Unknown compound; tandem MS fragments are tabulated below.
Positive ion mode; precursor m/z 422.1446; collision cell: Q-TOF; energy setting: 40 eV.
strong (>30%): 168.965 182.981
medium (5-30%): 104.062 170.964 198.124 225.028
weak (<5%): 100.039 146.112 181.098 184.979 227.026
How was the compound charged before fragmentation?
[M+H]+
Enter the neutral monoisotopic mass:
421.1365
What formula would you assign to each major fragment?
225.028 C11H14Br+, 198.124 C9H16N3O2+, 182.981 C8H8Br+
Fragment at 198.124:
C9H16N3O2+
Formula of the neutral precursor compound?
C20H28BrN3O2
Rings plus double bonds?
8
Annotated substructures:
amide; benzene ring; aryl bromide
Structure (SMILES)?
n1c(C(C)(C)C)noc1CCC(=O)NC(C)(c1ccc(Br)cc1)C(C)C
